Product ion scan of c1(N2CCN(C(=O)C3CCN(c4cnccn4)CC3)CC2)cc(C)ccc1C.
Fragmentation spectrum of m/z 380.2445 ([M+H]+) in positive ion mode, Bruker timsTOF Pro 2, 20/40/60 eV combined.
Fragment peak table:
above 30% of base peak | 108.056; 162.103; 190.098; 380.245
5-30% | 134.072; 148.113; 172.088; 191.155
below 5% | 79.030; 81.045; 93.058; 96.056; 107.061; 146.072; 160.087
Collision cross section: 202.1
